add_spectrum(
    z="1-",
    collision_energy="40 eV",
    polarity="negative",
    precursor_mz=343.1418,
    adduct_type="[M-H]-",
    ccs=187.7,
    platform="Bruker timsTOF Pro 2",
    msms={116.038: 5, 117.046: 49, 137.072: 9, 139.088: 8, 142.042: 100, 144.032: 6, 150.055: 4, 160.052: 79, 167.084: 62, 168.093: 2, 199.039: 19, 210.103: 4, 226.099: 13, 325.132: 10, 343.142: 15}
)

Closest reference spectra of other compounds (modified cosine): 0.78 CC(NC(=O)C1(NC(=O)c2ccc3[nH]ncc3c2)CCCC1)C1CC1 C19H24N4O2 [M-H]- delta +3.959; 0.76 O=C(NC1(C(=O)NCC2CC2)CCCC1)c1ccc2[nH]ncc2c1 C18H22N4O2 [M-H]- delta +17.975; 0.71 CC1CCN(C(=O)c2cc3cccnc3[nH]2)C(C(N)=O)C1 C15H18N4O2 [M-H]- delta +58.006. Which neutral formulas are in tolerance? C17H20N4O4 (+1.8 ppm), C15H25FN4S2 (-4.0 ppm), C15H19F3N4O2 (+8.9 ppm); 61 CHNOPSFCl formulas within 10 ppm. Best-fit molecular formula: C17H20N4O4. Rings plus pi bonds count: 10. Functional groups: ester; amide; methoxy; benzene ring; pyrazole. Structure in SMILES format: COC(=O)CNC(=O)C1(NC(=O)c2ccc3[nH]ncc3c2)CCCC1. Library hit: methyl 2-{[1-(1H-indazole-5-amido)cyclopentyl]formamido}acetate.
